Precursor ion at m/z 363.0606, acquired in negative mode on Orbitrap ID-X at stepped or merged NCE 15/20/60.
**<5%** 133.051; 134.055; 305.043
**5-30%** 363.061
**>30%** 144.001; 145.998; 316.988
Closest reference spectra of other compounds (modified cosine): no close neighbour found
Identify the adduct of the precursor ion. [M+Cl]-
Based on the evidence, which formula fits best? C14H20N2O3S2
rdbe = 6
Proposed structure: O=C(NCC1CCN(S(=O)(=O)C2CC2)CC1)c1ccsc1
